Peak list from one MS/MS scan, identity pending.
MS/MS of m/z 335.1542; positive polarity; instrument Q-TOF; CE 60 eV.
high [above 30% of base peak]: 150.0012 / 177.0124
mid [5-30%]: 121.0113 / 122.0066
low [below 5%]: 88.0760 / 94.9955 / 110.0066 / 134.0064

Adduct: [M+H]+
Neutral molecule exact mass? 334.1463
Composition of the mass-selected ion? C16H23N4O2S+
Base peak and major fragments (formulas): 177.0124 C8H5N2OS+; 134.0064 C7H4NS+
Which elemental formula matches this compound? C16H22N4O2S
Compound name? N-[2-methyl-2-(morpholin-4-yl)propyl]-3-(thiophen-3-yl)-1H-pyrazole-4-carboxamide
Q: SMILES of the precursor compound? CC(C)(CNC(=O)c1c[nH]nc1-c1ccsc1)N1CCOCC1
